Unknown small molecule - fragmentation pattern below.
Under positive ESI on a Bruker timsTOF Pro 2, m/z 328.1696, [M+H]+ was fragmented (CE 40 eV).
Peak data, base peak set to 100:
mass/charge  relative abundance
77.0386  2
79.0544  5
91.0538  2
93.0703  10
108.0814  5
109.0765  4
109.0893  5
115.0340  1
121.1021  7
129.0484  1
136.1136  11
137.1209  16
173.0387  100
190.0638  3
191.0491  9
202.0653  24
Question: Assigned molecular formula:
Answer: C15H25N3O3S
Question: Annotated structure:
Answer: CCn1cc(S(=O)(=O)N2CCC3(O)CCCCC3C2)nc1C
